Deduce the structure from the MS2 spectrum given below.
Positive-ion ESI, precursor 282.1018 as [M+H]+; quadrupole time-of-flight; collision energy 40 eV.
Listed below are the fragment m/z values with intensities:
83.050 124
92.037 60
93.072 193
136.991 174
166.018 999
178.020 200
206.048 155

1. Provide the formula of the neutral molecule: C13H16ClN3O2
2. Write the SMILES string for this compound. N#Cc1cnc(N2CCC(C(CO)CO)C2)c(Cl)c1
3. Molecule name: 5-chloro-6-[3-(1,3-dihydroxypropan-2-yl)pyrrolidin-1-yl]pyridine-3-carbonitrile
